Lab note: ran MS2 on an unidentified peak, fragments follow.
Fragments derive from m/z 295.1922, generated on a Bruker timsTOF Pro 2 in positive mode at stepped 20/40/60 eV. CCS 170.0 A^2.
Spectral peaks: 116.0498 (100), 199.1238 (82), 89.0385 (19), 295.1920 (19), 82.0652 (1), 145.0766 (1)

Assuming [M+H]+, subtracting the adduct gives 295.1922 - 1.0073 = 294.1849 Da for the neutral.
For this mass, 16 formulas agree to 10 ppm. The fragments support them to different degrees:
C18H22N4 +1.6 ppm, 100%
C15H23FN4O -2.3 ppm, 60%
C8H20F2N10 +3.0 ppm, 41%
C15H26N4S -9.8 ppm, 60%
The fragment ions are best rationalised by C18H22N4 (delta +1.6 ppm, RDBE 10).
Candidate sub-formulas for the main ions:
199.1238 C13H15N2+, loss of C5H8N2
116.0498 C8H6N+, loss of C10H17N3
89.0385 C7H5+, loss of C11H18N4
The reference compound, Cc1cc(C)n(CC2CCCN2Cc2cccc(C#N)c2)n1, has the formula C18H22N4.
